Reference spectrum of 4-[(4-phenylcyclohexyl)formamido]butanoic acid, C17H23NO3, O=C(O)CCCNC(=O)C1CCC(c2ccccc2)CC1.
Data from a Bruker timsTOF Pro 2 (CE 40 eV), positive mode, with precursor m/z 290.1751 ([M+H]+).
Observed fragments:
79.0546|2
81.0702|9
86.0604|9
87.0444|4
91.0546|100
117.0705|8
159.1182|2
CCS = 176.2
